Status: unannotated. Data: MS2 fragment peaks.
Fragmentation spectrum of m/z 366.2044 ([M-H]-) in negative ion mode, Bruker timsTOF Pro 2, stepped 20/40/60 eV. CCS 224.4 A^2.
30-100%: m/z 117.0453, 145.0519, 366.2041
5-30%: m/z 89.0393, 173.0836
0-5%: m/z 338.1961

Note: [M-H]- assumed; M = 366.2044 + 1.0073 = 367.2117 Da.
Elemental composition C19H25N7O (-1.0 ppm, RDBE 11), picked from 36 formulas within 10 ppm.
Assign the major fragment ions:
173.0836 C9H9N4-, loss of C10H15N3O
145.0519 C7H5N4-, loss of C12H19N3O
117.0453 C7H5N2-, loss of C12H19N5O
Portions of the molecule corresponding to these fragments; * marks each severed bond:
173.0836 *C(C)n1nnc(-c2ccccc2)n1
145.0519 *n1nnc(-c2ccccc2)n1
Identity: N-[5-ethyl-1-(2-methylpropyl)-1H-pyrazol-4-yl]-2-(5-phenyl-2H-1,2,3,4-tetrazol-2-yl)propanamide, C19H25N7O, structure CCc1c(NC(=O)C(C)n2nnc(-c3ccccc3)n2)cnn1CC(C)C.
